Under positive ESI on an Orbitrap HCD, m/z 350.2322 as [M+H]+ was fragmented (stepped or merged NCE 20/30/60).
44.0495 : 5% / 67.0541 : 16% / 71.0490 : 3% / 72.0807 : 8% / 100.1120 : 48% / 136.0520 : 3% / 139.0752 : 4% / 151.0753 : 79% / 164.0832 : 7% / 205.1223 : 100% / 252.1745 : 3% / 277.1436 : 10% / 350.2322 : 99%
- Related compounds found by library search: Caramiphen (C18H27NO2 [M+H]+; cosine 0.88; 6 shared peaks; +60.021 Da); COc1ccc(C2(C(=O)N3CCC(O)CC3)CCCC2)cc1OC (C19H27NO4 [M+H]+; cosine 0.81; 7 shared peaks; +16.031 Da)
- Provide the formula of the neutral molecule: C20H31NO4
- Fragmentation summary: 277.1436 C16H21O4+, 205.1223 C13H17O2+, 151.0753 C9H11O2+, 100.1120 C6H14N+, 67.0541 C5H7+
- Please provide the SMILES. CCN(CC)CCOC(=O)C1(c2ccc(OC)c(OC)c2)CCCC1
- What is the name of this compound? 2-(diethylamino)ethyl 1-(3,4-dimethoxyphenyl)cyclopentanecarboxylate
